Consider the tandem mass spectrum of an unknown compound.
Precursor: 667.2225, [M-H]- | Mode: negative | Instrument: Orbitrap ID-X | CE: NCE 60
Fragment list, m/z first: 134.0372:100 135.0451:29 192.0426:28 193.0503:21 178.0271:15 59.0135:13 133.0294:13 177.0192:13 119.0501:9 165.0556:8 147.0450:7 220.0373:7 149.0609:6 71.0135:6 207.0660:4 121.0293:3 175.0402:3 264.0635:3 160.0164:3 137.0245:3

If [M-H]- is correct, the neutral compound is 667.2225 + 1.0073 = 668.2298 Da.
Got 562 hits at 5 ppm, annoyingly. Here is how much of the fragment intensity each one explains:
C28H40N6O9S2 -0.1 ppm, 100%
C39H32F4N2O4 -0.1 ppm, 100%
C31H40O16 -2.8 ppm, 100%
Equal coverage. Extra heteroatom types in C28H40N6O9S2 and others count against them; C31H40O16 stands (-2.8 ppm, RDBE 12).
What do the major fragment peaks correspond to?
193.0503 C10H9O4-, loss of C21H30O12
192.0426 C10H8O4-, loss of C21H31O12
178.0271 C9H6O4-, loss of C22H33O12
177.0192 C9H5O4-, loss of C22H34O12
135.0451 C8H7O2-, loss of C23H32O14
134.0372 C8H6O2-, loss of C23H33O14
133.0294 C8H5O2-, loss of C23H34O14
119.0501 C8H7O-, loss of C23H32O15
59.0135 C2H3O2-, loss of C29H36O14; acetate or sugar cross-ring ion
Fragment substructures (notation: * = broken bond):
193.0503 *OC(=O)C=Cc1ccc(OC)c(O)c1
192.0426 *OC(=O)C=Cc1ccc(OC)c(O)c1
178.0271 *OC(=O)C=Cc1ccc(O*)c(O)c1
177.0192 *OC(=O)C=Cc1ccc(O*)c(O)c1
Into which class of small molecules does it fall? Prenol lipids / Terpene glycosides
Pretty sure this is Scropheanoside I, C31H40O16, SMILES COc1ccc(C=CC(=O)OC2C(C)OC(OC3C=C(CO)C4C(OC5OC(CO)C(O)C(O)C5O)OC=CC34)C(O)C2O)cc1O.
